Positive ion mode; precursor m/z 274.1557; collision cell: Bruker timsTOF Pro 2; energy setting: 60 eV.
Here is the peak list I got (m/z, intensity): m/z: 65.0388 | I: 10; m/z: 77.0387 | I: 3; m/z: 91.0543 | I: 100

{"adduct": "[M+H]+", "neutral_mass": "273.1477", "candidate_formulas": "C8H19N9S (0.0 ppm), C15H19N3O2 (+2.6 ppm), C9H21F2N3O4 (-5.8 ppm), C10H19F4N3O (+7.3 ppm); 13 CHNOPSFCl formulas within 10 ppm", "formula": "C15H19N3O2", "precursor_ion": "C15H20N3O2+", "smiles": "COc1ccccc1CN(CCO)c1nccc(C)n1"}
